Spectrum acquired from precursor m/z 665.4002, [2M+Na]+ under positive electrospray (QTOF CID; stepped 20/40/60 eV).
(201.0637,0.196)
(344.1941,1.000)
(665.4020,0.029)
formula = C17H27N3O3
groups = amide; pyrrolidine; pyrimidine
smiles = Cc1nc(C(C)C)[nH]c(=O)c1C(=O)N1CCC(OCC(C)C)C1
